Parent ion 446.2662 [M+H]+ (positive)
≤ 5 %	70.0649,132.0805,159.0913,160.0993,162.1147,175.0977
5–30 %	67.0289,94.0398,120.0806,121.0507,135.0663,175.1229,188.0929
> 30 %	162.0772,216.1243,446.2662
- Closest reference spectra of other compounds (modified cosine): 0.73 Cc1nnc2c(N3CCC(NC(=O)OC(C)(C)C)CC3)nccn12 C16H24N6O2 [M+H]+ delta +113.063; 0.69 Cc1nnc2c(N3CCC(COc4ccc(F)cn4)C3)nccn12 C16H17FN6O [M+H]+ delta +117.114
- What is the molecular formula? C25H31N7O
- Give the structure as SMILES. C(C#CCN1CCN(c2ccccc2)CC1)OC1CCN(c2ccc3nnc(C)n3n2)CC1
- Instrument: Orbitrap ID-X, MSn scans merged into one pseudo-MS2
- Energy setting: stepped or merged NCE 20/40/45/60
